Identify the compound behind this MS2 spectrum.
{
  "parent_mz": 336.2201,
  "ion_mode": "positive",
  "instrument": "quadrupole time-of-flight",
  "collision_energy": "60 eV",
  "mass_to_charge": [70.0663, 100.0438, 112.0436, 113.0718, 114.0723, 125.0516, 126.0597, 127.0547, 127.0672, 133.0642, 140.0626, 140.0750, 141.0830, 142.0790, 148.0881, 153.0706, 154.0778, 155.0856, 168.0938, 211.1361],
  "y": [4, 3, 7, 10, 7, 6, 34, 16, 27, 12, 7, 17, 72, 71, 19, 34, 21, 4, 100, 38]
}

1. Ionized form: [M+H]+
2. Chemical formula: C17H26FN5O
3. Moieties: aniline nitrogen, urea, piperazine, pyrimidine, aryl fluoride
4. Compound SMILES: CCc1ncnc(N2CCN(C(=O)NC3CCCCC3)CC2)c1F
